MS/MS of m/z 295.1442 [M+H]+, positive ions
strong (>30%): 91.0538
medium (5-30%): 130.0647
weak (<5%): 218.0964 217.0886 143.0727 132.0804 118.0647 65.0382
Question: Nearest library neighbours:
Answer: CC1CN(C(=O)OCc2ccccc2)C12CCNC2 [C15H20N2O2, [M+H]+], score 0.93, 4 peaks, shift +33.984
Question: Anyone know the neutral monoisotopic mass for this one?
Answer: 294.1368
Question: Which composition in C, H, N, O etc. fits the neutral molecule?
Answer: C18H18N2O2
Question: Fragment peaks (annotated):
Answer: 130.0647 C9H8N+, 91.0538 C7H7+
Question: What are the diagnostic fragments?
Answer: 130.0647 = indolylmethyl (quinolinium); 91.0538 = benzyl/tropylium
Question: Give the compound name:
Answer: L-Tryptophan benzyl ester
Question: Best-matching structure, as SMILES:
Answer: NC(Cc1c[nH]c2ccccc12)C(=O)OCc1ccccc1
Question: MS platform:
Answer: Orbitrap ID-X
Question: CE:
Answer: 60% (normalized)
